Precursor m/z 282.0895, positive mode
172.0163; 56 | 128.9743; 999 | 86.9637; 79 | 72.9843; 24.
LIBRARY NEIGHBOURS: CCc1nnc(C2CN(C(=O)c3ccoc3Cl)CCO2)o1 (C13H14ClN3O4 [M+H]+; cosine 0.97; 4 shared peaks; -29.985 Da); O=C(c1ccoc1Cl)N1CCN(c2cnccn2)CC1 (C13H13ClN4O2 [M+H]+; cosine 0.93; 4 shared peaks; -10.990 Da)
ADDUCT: [M+H-CH3OH]+
NEUTRAL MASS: 313.1081
CANDIDATE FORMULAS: C15H20ClNO4 (+1.1 ppm), C11H13F2N7O2 (-4.6 ppm), C16H15N3O4 (+7.0 ppm); 46 CHNOPSFCl formulas within 10 ppm
FORMULA: C15H20ClNO4
PRECURSOR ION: C14H17ClNO3+
SMILES: COC1CCCC1C1COCCN1C(=O)c1ccoc1Cl
NAME: 4-(2-chlorofuran-3-carbonyl)-3-(2-methoxycyclopentyl)morpholine
INSTRUMENT: Bruker timsTOF Pro 2
COLLISION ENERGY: 40 eV
CCS: 164.7
